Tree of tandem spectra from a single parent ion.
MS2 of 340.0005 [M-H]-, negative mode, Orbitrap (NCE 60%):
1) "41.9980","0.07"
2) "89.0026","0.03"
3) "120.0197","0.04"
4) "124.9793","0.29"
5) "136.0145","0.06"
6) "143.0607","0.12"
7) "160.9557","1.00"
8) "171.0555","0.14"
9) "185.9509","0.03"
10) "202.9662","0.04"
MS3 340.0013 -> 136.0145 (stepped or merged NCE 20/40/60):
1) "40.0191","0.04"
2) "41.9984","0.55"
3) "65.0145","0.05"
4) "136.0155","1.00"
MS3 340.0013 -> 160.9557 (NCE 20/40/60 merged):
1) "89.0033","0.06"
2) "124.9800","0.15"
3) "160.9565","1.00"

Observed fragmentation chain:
C12H8Cl2N5O3- -(C6H5N5O2)-> C6H3Cl2O-
Q: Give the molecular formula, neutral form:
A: C12H9Cl2N5O3
Q: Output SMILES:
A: CC(Oc1ccc(Cl)cc1Cl)c1nc(-c2nonc2N)no1
